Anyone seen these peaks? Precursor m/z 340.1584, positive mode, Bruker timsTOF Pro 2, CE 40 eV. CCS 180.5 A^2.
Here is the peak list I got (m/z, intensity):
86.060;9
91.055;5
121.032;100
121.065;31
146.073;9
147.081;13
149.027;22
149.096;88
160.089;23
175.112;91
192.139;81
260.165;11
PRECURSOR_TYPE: [M+H]+. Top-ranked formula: C17H25NO4S. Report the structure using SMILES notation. COc1ccc2c(c1)CC(C)N(C(=O)CCCS(C)(=O)=O)C2C.
